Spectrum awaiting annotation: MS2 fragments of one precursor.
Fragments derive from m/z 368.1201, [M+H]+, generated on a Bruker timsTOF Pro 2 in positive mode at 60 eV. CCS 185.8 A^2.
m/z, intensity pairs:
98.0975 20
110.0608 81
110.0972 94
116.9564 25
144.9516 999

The [M+H]+ assignment implies a neutral mass of 368.1201 - 1.0073 = 367.1128 Da.
Filtering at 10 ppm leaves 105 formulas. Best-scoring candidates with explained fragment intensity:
C10H22ClN9S2 0.0 ppm, 100%
C17H22ClN3O2S +1.9 ppm, 100%
C10H21F3N3O6P +2.2 ppm, 100%
C15H21N5O2S2 -2.3 ppm, 100%
C16H22N3O3PS +2.4 ppm, 100%
NOTE: C17H22ClN3O2S and C10H22ClN9S2 tie on coverage -> reporting C17H22ClN3O2S (+1.9 ppm, RDBE 8)
Major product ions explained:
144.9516 C5H2ClOS+, loss of C12H21N3O
110.0972 C7H12N+, loss of C10H11ClN2O2S
110.0608 C6H8NO+, loss of C11H15ClN2OS
Portions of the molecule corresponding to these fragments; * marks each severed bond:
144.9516 *C(=O)c1sccc1Cl
110.0972 *CC1CCN(C*)CC1
110.0608 *Cc1nc(C)c(C)o1
Formula C17H22ClN3O2S - structure Cc1nc(CN2CCC(CNC(=O)c3sccc3Cl)CC2)oc1C.
